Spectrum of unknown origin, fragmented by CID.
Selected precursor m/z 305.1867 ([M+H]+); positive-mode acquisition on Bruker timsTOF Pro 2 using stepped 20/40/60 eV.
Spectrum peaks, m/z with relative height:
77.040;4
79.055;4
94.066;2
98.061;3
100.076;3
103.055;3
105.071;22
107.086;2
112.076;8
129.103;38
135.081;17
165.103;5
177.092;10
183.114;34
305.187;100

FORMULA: C17H24N2O3
SMILES: Cc1cccc(OCCC(=O)N2CCOC3CNCC32)c1C
